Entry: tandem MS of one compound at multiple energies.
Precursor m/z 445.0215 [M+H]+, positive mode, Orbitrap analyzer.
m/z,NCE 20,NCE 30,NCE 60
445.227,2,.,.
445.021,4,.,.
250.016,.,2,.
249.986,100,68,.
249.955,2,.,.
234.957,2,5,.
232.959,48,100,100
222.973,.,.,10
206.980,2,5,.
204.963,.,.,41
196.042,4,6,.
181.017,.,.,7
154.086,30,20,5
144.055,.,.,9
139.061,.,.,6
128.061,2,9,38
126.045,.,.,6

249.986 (C11H9BrNO+) is most intense at low collision energy but is overtaken by 232.959 (C11H6BrO+) at high collision energy.
1. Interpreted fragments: 249.986 C11H9BrNO+, 232.959 C11H6BrO+, 154.086 C8H12NO2+, 128.061 C10H8+
2. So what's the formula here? C20H17BrN2O3S
3. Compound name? 5-bromo-N-[(2,4-dimethoxyphenyl)carbamothioyl]naphthalene-1-carboxamide
4. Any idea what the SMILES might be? COc1ccc(NC(=S)NC(=O)c2cccc3c(Br)cccc23)c(OC)c1
